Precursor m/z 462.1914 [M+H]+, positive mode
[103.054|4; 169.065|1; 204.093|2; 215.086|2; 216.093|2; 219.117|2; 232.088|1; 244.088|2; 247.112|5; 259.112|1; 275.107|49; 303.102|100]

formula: C27H27NO6
fragments: 303.102 C20H15O3+, 275.107 C19H15O2+, 247.112 C18H15O+
class: Benzofurans
groups: carboxylic acid; amide; benzene ring; furan
smiles: Cc1oc2cc3oc(=O)c(CC(=O)NC(CC(C)C)C(=O)O)c(C)c3cc2c1-c1ccccc1
name: EiM07-29288
instrument: Orbitrap ID-X
collision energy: 60% (normalized)
